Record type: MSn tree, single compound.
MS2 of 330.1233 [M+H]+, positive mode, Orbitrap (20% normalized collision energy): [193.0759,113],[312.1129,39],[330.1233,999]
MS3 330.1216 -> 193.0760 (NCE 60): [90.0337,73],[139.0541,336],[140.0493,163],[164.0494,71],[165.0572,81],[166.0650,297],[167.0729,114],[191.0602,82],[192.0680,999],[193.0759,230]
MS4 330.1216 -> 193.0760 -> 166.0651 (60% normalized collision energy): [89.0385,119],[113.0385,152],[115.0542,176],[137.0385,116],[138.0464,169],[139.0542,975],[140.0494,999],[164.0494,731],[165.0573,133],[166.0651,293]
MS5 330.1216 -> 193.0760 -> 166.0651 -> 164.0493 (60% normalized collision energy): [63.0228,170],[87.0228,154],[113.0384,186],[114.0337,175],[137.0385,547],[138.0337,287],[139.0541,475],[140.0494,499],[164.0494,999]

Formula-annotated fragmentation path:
C20H16N3O2+ -(C7H7NO2)-> C13H9N2+ -(CHN)-> C12H8N+ -(H2)-> C12H6N+
Formula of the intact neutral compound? C20H15N3O2. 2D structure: O=C(NNc1c2ccccc2nc2ccccc12)c1ccc(O)cc1.
